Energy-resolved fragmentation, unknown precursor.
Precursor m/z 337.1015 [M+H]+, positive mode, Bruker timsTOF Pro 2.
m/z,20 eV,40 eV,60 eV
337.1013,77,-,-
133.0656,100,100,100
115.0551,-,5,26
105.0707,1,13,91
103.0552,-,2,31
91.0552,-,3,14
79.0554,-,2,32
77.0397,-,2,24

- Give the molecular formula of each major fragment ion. 133.0656 C9H9O+, 115.0551 C9H7+, 105.0707 C8H9+, 103.0552 C8H7+, 91.0552 C7H7+, 79.0554 C6H7+, 77.0397 C6H5+
- Which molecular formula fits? C19H16N2O2S
- Translate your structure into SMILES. O=C(Nc1nc(-c2ccccc2)cs1)C1OCCc2ccccc21
